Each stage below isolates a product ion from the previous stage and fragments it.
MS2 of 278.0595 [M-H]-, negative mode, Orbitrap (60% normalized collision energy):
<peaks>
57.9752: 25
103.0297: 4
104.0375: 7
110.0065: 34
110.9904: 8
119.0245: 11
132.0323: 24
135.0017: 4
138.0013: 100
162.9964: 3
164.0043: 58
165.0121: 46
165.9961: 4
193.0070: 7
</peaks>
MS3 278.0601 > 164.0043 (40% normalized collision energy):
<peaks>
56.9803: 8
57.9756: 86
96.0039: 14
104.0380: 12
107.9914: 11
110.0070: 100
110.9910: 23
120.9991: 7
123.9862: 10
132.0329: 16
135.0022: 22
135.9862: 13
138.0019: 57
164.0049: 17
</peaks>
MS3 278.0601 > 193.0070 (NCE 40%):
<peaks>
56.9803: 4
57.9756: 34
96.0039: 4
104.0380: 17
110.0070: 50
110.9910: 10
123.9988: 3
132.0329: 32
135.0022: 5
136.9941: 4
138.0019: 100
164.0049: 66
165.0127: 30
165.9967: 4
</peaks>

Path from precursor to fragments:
C12H12N3O3S- -(C5H8NO2)-> C7H4N2OS-
C12H12N3O3S- -(C4H7NO)-> C8H5N2O2S-
{"formula": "C12H13N3O3S", "smiles": "CC(C)NC(=O)Nc1nc2cc3c(cc2s1)OCO3"}
